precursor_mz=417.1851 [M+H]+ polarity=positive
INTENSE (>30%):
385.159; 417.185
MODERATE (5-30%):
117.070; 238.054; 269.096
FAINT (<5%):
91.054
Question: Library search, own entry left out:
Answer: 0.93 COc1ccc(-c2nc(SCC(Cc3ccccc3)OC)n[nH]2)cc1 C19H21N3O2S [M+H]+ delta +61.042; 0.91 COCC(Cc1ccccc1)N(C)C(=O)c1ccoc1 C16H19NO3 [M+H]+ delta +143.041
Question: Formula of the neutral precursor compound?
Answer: C22H28N2O4S
Question: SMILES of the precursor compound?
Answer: COCC(Cc1ccccc1)N(C)C(=O)c1cccc(S(=O)(=O)N2CCCC2)c1
Question: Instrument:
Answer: Bruker timsTOF Pro 2
Question: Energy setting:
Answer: 20 eV
Question: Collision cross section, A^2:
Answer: 194.8
